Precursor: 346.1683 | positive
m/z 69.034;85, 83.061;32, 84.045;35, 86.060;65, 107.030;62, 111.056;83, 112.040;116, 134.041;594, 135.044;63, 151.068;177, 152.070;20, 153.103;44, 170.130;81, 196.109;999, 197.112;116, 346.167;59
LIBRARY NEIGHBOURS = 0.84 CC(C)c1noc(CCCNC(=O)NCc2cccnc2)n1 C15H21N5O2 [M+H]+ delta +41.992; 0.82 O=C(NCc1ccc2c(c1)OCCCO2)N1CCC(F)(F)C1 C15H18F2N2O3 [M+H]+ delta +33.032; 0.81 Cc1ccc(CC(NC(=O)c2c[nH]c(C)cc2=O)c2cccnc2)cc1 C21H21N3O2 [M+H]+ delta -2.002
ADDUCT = [M+H]+
NEUTRAL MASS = 345.1601
FORMULA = C17H20FN5O2
GROUPS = nitrile, urea, benzene ring, aryl fluoride
SMILES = CC(C)c1noc(CCCNC(=O)NCc2ccc(C#N)cc2F)n1
INSTRUMENT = Bruker timsTOF Pro 2
COLLISION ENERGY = 20/40/60 eV combined
CCS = 186.7
